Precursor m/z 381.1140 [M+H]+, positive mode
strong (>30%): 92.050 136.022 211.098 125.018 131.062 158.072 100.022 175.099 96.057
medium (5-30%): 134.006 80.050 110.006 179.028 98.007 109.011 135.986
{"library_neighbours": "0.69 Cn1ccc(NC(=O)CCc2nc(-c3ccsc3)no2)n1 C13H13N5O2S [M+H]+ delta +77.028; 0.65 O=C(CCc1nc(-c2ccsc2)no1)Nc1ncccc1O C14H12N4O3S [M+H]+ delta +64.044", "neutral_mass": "380.1055", "candidate_formulas": "C16H21N4O3PS (-1.2 ppm), C18H16N6O2S (+3.1 ppm), C10H15ClF2N10O2 (+8.2 ppm), C11H21N6O5PS (+9.3 ppm); 162 CHNOPSFCl formulas within 10 ppm", "formula": "C18H16N6O2S", "smiles": "O=C(CCc1nc(-c2ccsc2)no1)Nc1ccn(Cc2ccncc2)n1", "instrument": "Bruker timsTOF Pro 2", "collision_energy": "60 eV", "ccs": "177.6"}
